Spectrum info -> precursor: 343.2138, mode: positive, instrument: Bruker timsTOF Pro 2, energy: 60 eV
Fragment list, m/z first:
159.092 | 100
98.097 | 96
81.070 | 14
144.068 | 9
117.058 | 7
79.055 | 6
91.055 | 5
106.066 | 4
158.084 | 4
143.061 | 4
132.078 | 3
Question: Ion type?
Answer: [M+H]+
Question: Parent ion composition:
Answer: C19H27N4O2+
Question: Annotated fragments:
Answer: 159.092 C10H11N2+; 144.068 C9H8N2+; 117.058 C8H7N+; 98.097 C6H12N+; 81.070 C6H9+
Question: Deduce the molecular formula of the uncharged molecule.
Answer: C19H26N4O2
Question: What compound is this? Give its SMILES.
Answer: CC(=O)NC1(C(=O)NCc2nc3cc(C)ccc3n2C)CCCCC1
